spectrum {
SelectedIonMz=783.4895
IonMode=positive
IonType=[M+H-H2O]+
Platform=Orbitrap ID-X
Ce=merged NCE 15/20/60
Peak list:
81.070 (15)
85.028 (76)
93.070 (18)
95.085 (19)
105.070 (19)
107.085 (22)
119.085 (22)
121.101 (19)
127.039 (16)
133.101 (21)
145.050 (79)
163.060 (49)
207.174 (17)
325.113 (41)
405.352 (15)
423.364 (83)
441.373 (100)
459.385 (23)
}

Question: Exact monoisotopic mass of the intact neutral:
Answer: 800.4922
Question: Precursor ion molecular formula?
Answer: C42H71O13+
Question: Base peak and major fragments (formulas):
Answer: 441.373 C30H49O2+, 423.364 C30H47O+, 145.050 C6H9O4+
Question: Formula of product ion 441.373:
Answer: C30H49O2+
Question: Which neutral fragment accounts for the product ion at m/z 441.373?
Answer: C12H22O11
Question: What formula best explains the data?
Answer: C42H72O14
Question: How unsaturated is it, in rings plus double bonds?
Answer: 7
Question: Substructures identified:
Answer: alcohol; glycoside; steroid-type tetracycle
Question: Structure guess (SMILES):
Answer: CC(CCC(OC1OC(CO)C(O)C(O)C1OC1OC(CO)C(O)C(O)C1O)C(C)(C)O)C1CCC2(C)C3CC=C4C(CCC(O)C4(C)C)C3(C)C(O)CC12C
Question: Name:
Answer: Mogroside II-A
